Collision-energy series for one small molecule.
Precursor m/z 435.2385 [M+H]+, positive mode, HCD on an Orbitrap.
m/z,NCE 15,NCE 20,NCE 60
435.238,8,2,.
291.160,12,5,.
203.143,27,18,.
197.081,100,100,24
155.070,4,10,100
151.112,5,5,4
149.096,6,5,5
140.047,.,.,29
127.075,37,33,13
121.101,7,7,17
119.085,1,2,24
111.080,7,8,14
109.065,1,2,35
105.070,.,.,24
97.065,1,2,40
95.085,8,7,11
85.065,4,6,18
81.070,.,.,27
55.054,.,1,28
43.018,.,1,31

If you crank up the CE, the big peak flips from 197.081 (C10H13O4+) to 155.070 (C8H11O3+).
formula	C24H34O7
class	Fatty Acyls / Fatty alcohols
smiles	COc1c(C)c(C(C)(O)C(O)C(C)=CC(C)=CC2(C)OC(C)C3(C)OC23)oc(=O)c1C
name	Verrucosidinol
reported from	Penicillium aurantiogriseum
